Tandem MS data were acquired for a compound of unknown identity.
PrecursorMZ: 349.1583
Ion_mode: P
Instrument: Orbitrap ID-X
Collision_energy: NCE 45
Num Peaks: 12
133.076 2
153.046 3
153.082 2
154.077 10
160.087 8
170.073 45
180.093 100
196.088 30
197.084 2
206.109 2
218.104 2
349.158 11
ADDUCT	[M+H]+
NEUTRAL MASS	348.1510
PRECURSOR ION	C16H19F2N6O+
FRAGMENTS	196.088 C9H11FN3O+; 180.093 C9H11FN3+; 170.073 C7H9FN3O+; 160.087 C9H10N3+; 154.077 C7H9FN3+
FORMULA	C16H18F2N6O
RDBE	10
GROUPS	aniline nitrogen, piperazine, pyrimidine, aryl fluoride
NAME	2-[4-(6-cyclopropyl-5-fluoropyrimidin-4-yl)piperazin-1-yl]-5-fluoro-6-methyl-3,4-dihydropyrimidin-4-one
SMILES	C1CN(c2nc(C)c(F)c(=O)[nH]2)CCN1c1ncnc(C2CC2)c1F
